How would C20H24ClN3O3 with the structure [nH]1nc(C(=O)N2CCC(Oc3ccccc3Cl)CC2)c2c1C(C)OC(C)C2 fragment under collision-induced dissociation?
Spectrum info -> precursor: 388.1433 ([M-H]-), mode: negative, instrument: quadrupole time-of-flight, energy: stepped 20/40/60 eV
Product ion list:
Large (>30%): 126.995 [C6H4ClO-]
Medium (5-30%): 216.114 [C12H14N3O-] 260.140 [C14H18N3O2-] 388.142 [C20H23ClN3O3-]
